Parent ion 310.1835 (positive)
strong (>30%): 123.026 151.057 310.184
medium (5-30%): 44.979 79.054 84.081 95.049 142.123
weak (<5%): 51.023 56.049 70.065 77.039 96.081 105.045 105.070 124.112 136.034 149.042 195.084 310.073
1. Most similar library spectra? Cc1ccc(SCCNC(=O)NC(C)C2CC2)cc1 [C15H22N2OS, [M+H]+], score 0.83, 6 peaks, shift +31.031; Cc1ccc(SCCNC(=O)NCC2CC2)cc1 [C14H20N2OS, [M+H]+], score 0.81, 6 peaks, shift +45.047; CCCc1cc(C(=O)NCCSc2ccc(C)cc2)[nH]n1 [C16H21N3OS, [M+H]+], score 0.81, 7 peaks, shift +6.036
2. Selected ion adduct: [M+H]+
3. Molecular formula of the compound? C17H27NO2S
4. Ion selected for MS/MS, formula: C17H28NO2S+
5. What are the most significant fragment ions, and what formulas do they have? 151.057 C9H11S+; 149.042 C9H9S+; 142.123 C8H16NO+; 123.026 C7H7S+; 95.049 C6H7O+; 84.081 C5H10N+; 79.054 C6H7+; 44.979 CHS+
6. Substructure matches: tertiary amine, thioether, benzene ring, morpholine
7. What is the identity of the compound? 2-(2,6-dimethyl-4-morpholinyl)ethyl 2-[(4-methylphenyl)sulfanyl]ethyl ether
8. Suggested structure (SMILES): Cc1ccc(SCCOCCN2CC(C)OC(C)C2)cc1
9. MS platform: Orbitrap ID-X, MSn scans merged into one pseudo-MS2
10. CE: stepped or merged NCE 20/30/40/45/60
